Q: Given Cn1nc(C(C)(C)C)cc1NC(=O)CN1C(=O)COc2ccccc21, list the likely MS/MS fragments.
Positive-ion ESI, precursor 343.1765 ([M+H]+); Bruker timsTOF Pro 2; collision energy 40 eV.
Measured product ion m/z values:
strong (>30%): 98.0713 134.0604 154.1342 162.0554
weak (<5%): 107.0499 166.1342 343.1773
